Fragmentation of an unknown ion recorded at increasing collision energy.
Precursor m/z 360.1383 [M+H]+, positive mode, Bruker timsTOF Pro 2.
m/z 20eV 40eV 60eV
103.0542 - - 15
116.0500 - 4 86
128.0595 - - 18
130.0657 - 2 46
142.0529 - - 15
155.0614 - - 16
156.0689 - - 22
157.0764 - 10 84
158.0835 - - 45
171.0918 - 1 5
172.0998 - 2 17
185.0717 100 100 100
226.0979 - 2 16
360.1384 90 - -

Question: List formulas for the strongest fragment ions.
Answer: 226.0979 C13H12N3O+, 185.0717 C11H9N2O+, 158.0835 C10H10N2+, 157.0764 C10H9N2+, 155.0614 C10H7N2+, 130.0657 C9H8N+
Question: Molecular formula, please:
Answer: C18H21N3O3S
Question: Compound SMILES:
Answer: C=CCN(C(=O)c1ccc(-n2nccc2C)cc1)C1CCS(=O)(=O)C1
